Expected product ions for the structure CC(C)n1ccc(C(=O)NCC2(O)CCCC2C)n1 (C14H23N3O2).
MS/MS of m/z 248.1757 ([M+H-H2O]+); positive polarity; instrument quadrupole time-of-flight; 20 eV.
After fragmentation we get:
95.024[47]
95.086[93]
137.072[999]
154.098[210]
166.099[131]
248.177[46]
